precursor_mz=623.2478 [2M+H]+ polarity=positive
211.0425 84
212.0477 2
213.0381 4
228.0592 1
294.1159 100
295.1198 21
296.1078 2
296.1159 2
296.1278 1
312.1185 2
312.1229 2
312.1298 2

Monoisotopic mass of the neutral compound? 311.1191. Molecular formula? C15H21NO4S. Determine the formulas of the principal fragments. 294.1159 C15H20NO3S+, 211.0425 C10H11O3S+. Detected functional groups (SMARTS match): amide; sulfone; alcohol; benzene ring. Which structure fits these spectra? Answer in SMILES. CCc1ccc(C(=O)NC2CC(C)(O)C2)cc1S(C)(=O)=O. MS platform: Bruker timsTOF Pro 2. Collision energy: 40 eV. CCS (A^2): 227.6.
